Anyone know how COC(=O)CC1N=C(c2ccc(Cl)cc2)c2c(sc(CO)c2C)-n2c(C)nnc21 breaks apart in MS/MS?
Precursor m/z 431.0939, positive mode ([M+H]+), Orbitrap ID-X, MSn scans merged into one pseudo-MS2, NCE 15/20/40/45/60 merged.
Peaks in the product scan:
234.0699 → 3 = C11H12N3OS+;
296.0827 → 3;
305.0516 → 3;
307.0305 → 2;
325.0857 → 2;
329.0618 → 5 = C16H14ClN4S+;
341.0621 → 22 = C17H14ClN4S+;
357.0570 → 11 = C17H14ClN4OS+;
358.0646 → 12;
371.0722 → 6 = C18H16ClN4OS+;
399.0684 → 13 = C19H16ClN4O2S+;
431.0954 → 100 = C20H20ClN4O3S+
